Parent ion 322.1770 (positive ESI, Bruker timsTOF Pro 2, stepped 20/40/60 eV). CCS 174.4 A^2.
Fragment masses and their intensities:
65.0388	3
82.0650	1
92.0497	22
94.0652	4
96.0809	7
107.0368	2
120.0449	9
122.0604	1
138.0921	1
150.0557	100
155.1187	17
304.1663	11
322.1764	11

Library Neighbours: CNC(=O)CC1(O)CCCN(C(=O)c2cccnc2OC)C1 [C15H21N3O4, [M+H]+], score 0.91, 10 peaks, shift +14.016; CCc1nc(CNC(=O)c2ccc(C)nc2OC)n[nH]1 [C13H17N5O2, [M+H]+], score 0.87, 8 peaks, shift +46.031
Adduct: [M+H]+
Neutral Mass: 321.1689
Formula: C16H23N3O4
Precursor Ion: C16H24N3O4+
Fragments: 155.1187 C8H15N2O+, 150.0557 C8H8NO2+, 92.0497 C6H6N+
Groups: amide, alcohol, methoxy, pyridine, piperidine
Smiles: O=C(CC1(O)CCCN(C(=O)c2ccc(C)nc2OC)C1)NC
